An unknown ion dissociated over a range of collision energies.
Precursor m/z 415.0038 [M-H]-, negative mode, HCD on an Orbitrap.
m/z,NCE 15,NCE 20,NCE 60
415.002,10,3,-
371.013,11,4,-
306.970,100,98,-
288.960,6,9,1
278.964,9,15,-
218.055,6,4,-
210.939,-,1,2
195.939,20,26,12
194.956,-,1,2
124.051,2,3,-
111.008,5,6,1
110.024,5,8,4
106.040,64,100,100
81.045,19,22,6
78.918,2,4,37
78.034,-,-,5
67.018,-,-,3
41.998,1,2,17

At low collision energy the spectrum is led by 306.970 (C12H8BrN2O3-); at high energy, 106.040 (C5H4N3-) takes over.
FRAGMENTS	371.013 C16H12BrN4O2-, 306.970 C12H8BrN2O3-, 106.040 C5H4N3-, 81.045 C4H5N2-, 78.918 Br-, 41.998 CNO-
FORMULA	C17H13BrN4O4
SMILES	Cc1cc(C(=O)NN=Cc2cc(Br)ccc2OC(=O)c2ccco2)n[nH]1
